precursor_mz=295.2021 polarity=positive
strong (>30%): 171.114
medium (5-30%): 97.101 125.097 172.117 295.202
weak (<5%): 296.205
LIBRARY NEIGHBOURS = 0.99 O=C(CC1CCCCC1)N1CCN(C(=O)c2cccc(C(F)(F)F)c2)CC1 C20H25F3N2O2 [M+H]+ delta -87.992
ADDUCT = [M+H]+
FORMULA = C16H26N2O3
SMILES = C1CCC(CC(=O)N2CCN(C3CCOC3=O)CC2)CC1
INSTRUMENT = Bruker timsTOF Pro 2
COLLISION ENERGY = 20 eV
CCS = 172.7
